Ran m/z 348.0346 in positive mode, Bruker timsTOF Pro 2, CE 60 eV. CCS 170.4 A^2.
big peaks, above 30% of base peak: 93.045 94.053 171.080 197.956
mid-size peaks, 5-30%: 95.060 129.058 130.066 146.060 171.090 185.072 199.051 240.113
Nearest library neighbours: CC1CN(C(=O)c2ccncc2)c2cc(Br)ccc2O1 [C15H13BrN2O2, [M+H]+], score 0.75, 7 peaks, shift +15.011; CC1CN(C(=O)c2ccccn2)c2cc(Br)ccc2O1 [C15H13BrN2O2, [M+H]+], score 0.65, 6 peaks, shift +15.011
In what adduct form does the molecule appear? [M+H]+
Determine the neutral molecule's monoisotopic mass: 347.0269
Which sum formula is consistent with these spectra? C15H14BrN3O2
Interpreted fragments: 240.113 C14H14N3O+; 197.956 C7H5BrNO+; 146.060 C9H8NO+; 130.066 C9H8N+; 129.058 C9H7N+; 95.060 C5H7N2+; 94.053 C5H6N2+; 93.045 C5H5N2+
Groups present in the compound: amide, benzene ring, pyrimidine, aryl bromide
Structure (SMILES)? Cc1nccc(C(=O)N2CC(C)Oc3ccc(Br)cc32)n1
